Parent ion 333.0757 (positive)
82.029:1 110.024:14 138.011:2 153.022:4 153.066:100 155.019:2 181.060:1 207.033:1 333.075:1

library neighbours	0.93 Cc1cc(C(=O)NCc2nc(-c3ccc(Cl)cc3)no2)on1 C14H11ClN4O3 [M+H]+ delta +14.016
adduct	[M+H]+
neutral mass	332.0676
formula	C15H13ClN4O3
fragments	153.066 C7H9N2O2+; 153.022 C7H6ClN2+; 110.024 C5H4NO2+
groups	amide; benzene ring; aryl chloride
smiles	Cc1cc(C(=O)NC(C)c2nc(-c3ccc(Cl)cc3)no2)on1
instrument	Bruker timsTOF Pro 2
collision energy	20 eV
ccs	179.4
